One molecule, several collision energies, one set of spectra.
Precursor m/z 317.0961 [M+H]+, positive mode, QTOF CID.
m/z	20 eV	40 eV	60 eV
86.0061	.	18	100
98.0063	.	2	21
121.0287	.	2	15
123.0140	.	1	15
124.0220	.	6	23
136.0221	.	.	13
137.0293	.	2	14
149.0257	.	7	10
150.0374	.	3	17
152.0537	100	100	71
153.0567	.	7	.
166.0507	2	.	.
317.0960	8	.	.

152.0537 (C8H10NS+) dominates at low energy and 86.0061 (C3H4NS+) at high energy.
fragments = 152.0537 C8H10NS+, 150.0374 C8H8NS+, 137.0293 C7H7NS+, 136.0221 C7H6NS+, 124.0220 C6H6NS+, 123.0140 C6H5NS+, 121.0287 C7H5O2+, 98.0063 C4H4NS+
formula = C16H16N2O3S
smiles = O=C(O)c1cccc(C(=O)NC2(c3nccs3)CCCC2)c1
